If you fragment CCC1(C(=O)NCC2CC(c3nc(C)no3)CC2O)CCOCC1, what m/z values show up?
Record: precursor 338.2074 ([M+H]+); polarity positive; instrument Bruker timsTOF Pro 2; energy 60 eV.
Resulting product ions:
67.055 (7), 69.071 (7), 71.050 (8), 77.040 (17), 79.054 (15), 80.062 (5), 81.071 (3), 83.086 (33), 85.065 (2), 91.054 (3), 93.071 (15), 95.086 (100), 107.050 (14), 113.098 (21), 122.060 (2), 163.087 (9)
